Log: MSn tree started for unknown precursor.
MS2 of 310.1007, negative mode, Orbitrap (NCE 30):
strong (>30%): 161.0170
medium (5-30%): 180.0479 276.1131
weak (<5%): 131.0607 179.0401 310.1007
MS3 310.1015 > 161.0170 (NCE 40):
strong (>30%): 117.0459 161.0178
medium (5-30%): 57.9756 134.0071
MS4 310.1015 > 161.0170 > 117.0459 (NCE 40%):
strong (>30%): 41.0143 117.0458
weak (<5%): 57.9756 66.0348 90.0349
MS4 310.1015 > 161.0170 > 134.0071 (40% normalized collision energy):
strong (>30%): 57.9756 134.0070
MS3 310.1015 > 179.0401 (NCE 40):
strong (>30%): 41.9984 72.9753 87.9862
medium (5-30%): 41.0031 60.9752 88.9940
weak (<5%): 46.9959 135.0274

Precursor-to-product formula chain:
C17H16N3OS- -(C9H11NO)-> C8H5N2S- -(CS)-> C7H5N2-
C17H16N3OS- -(C9H11NO)-> C8H5N2S- -(CHN)-> C7H4NS-
C17H16N3OS- -(C8H7N2)-> C9H9NOS-
Adduct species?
[M-H]-
Identify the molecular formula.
C17H17N3OS
Structural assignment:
O=C(CSCc1nc2ccccc2[nH]1)NCc1ccccc1
